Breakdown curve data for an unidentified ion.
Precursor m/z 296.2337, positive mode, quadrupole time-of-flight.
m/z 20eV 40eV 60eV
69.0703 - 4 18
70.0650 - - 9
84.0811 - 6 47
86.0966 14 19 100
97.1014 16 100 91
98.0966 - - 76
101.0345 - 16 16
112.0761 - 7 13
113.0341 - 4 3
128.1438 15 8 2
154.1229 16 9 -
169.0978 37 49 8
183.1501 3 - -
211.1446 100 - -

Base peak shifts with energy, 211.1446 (C11H19N2O2+) first, then 86.0966 (C5H12N+) at the top of the ramp.
{"adduct": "[M+H]+", "fragments": "211.1446 C11H19N2O2+, 169.0978 C8H13N2O2+, 154.1229 C9H16NO+, 128.1438 C8H18N+, 112.0761 C6H10NO+, 101.0345 C3H5N2O2+, 98.0966 C6H12N+, 97.1014 C7H13+", "formula": "C16H29N3O2", "smiles": "CC1CCC(N(C)C(=O)NCC(=O)N2CCCCC2)CC1"}
